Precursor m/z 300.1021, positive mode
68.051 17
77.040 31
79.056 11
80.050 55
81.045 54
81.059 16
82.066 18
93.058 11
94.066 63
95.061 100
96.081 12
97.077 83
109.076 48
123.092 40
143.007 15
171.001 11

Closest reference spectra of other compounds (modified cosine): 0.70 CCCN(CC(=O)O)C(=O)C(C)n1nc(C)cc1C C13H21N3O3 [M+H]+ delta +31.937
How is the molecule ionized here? [M+H]+
Formula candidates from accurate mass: C9H18FN3O5S (-1.0 ppm), C10H22NO5PS (-2.7 ppm), C12H17N3O4S (+2.8 ppm), C9H15F2N3O6 (+6.5 ppm), C9H21N3O4S2 (-8.4 ppm); 41 CHNOPSFCl formulas within 10 ppm
Formula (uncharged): C12H17N3O4S
Peak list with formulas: 97.077 C5H9N2+; 95.061 C5H7N2+; 94.066 C6H8N+; 82.066 C5H8N+; 81.059 C5H7N+; 81.045 C4H5N2+; 80.050 C5H6N+; 77.040 C6H5+
Assign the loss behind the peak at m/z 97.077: C7H9NO4S
Substructure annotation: carboxylic acid, sulfonamide, pyrrolidine, pyrazole
Structure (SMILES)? Cc1cnn(C)c1S(=O)(=O)N1CC2(C)CC1(C(=O)O)C2
What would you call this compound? 2-[(1,4-dimethyl-1H-pyrazol-5-yl)sulfonyl]-4-methyl-2-azabicyclo[2.1.1]hexane-1-carboxylic acid
Instrument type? Bruker timsTOF Pro 2
Which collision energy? 60 eV
CCS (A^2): 160.6
